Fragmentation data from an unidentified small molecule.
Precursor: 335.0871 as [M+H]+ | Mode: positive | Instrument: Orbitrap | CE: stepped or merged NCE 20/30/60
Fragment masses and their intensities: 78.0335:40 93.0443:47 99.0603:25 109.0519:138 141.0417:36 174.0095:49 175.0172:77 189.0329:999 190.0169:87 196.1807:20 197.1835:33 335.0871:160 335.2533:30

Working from [M+H]+: M = 335.0871 - 1.0073 = 334.0798 Da.
Mass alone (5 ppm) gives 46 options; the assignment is C13H16F2N2O4S, error -0.2 ppm, RDBE 6.
Explained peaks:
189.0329 C6H9N2O3S+, loss of C7H8F2O
175.0172 C5H7N2O3S+, loss of C8H10F2O
174.0095 C5H6N2O3S+, loss of C8H11F2O
109.0519 C6H7NO+, loss of C7H10F2NO3S
78.0335 C5H4N+, loss of C8H13F2NO4S
Here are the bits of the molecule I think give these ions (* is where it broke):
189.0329 *NS(=O)(=O)c1ccc(OC)nc1
175.0172 *NS(=O)(=O)c1ccc(O*)nc1
174.0095 *NS(=O)(=O)c1ccc(O*)nc1
109.0519 *c1ccc(OC)nc1
Correct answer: COc1ccc(S(=O)(=O)NC(=O)C2CCC(F)(F)CC2)cn1 with formula C13H16F2N2O4S
